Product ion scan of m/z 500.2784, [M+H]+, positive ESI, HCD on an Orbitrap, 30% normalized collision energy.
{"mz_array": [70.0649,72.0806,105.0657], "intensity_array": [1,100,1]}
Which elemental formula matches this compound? C28H33N7O2
Key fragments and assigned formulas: 72.0806 C4H10N+
Is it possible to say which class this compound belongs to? N-alkylindoles
Enter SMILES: C=CC(=O)Nc1cc(Nc2nccc(-c3cn(C)c4ccccc34)n2)c(OC)cc1N(C)CCN(C)C
Name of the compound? osimertinib
